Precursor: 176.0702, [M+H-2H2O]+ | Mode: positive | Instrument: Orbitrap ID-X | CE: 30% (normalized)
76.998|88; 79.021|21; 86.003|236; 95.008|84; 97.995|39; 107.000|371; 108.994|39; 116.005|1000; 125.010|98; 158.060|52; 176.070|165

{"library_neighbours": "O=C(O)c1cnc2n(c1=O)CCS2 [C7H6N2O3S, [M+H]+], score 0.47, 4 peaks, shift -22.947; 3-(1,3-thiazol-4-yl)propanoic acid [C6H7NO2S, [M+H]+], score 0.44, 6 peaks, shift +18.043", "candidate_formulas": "C8H15F2NOS (-0.9 ppm), C10H13NO4 (-1.9 ppm), C5H14ClN5O2 (+2.1 ppm), C11H14FNS (+4.5 ppm)", "formula": "C10H13NO4", "precursor_ion": "C10H10NO2+", "fragments": "158.060 C10H8NO+", "neutral_losses": "H2O (water) to 158.060", "smiles": "Cc1cccc(=O)n1CC(C)(O)C(=O)O"}
